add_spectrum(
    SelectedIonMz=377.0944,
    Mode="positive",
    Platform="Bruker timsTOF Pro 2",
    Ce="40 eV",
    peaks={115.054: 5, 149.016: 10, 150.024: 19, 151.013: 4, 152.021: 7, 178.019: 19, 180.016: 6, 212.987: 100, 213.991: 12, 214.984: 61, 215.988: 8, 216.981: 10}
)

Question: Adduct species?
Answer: [M+H]+
Question: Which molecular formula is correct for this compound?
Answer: C18H18Cl2N4O
Question: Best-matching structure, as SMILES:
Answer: Clc1cc(Cl)c2c(c1)C=C(CN1CCN(c3cccnn3)CC1)CO2
